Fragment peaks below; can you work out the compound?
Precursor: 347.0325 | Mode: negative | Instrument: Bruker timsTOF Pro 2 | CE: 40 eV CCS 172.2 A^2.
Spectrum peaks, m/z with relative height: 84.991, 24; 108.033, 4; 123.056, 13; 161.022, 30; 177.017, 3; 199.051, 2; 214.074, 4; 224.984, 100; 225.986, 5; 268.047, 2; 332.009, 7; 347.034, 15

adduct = [M-H]-
formula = C13H11F3N2O4S
groups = aniline nitrogen; sulfonamide; benzene ring; pyridine; trifluoromethyl
smiles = Cn1cc(NS(=O)(=O)c2ccc(OC(F)(F)F)cc2)ccc1=O
